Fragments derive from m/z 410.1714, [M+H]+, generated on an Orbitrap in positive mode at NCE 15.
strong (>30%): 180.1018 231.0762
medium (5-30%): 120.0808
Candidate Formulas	C22H23N3O5 (+0.9 ppm), C15H28F5N3S2 (-0.9 ppm), C23H24FN3OS (+4.2 ppm); 65 CHNOPSFCl formulas within 5 ppm
Formula	C22H23N3O5
Precursor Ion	C22H24N3O5+
Diagnostic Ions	120.0808 = phenylalanine immonium
Class	Carboxylic acids and derivatives / Amino acids, peptides, and analogues
Smiles	COC(=O)C(Cc1ccccc1)NC(=O)CCC1NC(=O)c2ccccc2NC1=O
